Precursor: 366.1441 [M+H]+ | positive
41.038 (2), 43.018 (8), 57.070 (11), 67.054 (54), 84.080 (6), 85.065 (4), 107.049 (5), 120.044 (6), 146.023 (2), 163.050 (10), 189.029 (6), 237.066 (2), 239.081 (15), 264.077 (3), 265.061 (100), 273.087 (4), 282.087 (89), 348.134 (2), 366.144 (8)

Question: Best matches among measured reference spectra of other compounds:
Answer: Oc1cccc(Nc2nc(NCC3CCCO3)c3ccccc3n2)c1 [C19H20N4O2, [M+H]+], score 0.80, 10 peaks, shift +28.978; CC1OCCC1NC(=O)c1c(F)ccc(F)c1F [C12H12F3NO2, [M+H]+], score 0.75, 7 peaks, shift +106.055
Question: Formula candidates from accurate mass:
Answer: C15H20ClN7O2 (+0.3 ppm), C20H19N3O4 (-2.0 ppm), C11H18F3N9S (+2.8 ppm); 40 CHNOPSFCl formulas within 5 ppm
Question: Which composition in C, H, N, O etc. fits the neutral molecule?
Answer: C20H19N3O4
Question: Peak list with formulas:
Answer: 282.087 C15H12N3O3+; 265.061 C15H9N2O3+; 239.081 C14H11N2O2+; 189.029 C9H5N2O3+; 163.050 C8H7N2O2+; 67.054 C5H7+; 57.070 C4H9+; 43.018 C2H3O+
Question: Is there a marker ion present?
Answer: 57.070 = butyl cation
Question: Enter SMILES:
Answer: O=C(NC(CO)C1CC1)c1ccc2c(=O)n(-c3ccccc3)c(=O)[nH]c2c1
Question: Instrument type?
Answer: Orbitrap ID-X
Question: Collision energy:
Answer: NCE 30%
